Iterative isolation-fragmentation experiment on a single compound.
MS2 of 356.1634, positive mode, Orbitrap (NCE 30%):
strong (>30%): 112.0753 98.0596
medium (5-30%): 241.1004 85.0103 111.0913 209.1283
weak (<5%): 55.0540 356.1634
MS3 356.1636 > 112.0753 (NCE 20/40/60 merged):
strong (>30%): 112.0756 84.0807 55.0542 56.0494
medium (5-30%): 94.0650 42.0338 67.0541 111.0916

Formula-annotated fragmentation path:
C16H26N3O4S+ -(C10H16N2O3S)-> C6H10NO+
Adduct	[M+H]+
Formula	C16H25N3O4S
Smiles	O=C(NC1CSC(C(=O)O)C1)C1CCN(C(=O)N2CCCC2)CC1
